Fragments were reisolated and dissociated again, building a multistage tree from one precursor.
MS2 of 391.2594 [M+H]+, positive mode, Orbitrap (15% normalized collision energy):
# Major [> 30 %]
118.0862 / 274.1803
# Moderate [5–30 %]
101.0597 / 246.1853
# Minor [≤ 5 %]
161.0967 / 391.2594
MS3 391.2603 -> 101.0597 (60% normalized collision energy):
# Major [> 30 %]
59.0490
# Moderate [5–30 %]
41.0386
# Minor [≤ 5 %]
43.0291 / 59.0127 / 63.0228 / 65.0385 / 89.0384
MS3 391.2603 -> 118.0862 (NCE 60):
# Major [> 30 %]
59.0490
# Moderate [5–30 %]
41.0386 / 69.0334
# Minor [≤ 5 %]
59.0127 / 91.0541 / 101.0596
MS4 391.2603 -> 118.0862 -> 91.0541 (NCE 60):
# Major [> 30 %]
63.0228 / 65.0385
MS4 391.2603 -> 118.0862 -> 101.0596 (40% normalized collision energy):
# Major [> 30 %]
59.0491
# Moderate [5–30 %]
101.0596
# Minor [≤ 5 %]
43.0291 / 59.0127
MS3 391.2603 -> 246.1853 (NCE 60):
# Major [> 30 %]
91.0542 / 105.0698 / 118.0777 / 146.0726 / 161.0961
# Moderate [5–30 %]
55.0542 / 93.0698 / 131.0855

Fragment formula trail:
C22H35N2O4+ -(C17H26N2O2)-> C5H9O2+
C22H35N2O4+ -(C17H23NO2)-> C5H12NO2+ -(H3N)-> C5H9O2+
C22H35N2O4+ -(C6H11NO3)-> C16H24NO+
What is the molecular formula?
C22H34N2O4
Give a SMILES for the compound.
COC(=O)CCCNC(=O)C(CC(C)C)NC(=O)c1ccc(C(C)(C)C)cc1
